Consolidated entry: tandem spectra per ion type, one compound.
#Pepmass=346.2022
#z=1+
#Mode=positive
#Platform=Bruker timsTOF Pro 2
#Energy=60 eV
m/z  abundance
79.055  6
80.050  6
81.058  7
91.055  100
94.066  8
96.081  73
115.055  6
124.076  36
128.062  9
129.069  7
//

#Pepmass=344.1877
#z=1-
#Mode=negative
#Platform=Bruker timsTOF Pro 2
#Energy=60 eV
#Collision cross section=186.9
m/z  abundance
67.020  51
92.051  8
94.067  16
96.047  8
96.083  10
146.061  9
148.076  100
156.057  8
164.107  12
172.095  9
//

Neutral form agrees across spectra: 345.1949 from 346.2022 as [M+H]+; 345.1950 from 344.1877 as [M-H]-.
{"formula": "C20H27NO4", "fragments": "from the [M-H]- precursor, 164.107 C10H14NO-, 148.076 C9H10NO-, 96.083 C6H10N-, 94.067 C6H8N-, 67.020 C4H3O-", "smiles": "COCC1(C(=O)O)CCCN(C(=O)CC2CC(c3ccccc3)C2)C1"}
